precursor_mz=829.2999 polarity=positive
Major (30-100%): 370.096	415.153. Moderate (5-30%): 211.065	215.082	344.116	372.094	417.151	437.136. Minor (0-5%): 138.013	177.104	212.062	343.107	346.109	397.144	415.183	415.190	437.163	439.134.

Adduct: [2M+H]+. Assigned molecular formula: C21H23ClN4O3. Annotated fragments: 415.153 C21H24ClN4O3+, 344.116 C18H19ClN3O2+, 215.082 C12H11N2O2+. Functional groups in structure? amide; lactam; aniline nitrogen; benzene ring; aryl chloride. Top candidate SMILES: CCNC(=O)c1ccc(Cl)cc1NCC(=O)N1c2ccccc2NC(=O)CC1C. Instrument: Bruker timsTOF Pro 2. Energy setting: 40 eV. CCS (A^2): 274.2.
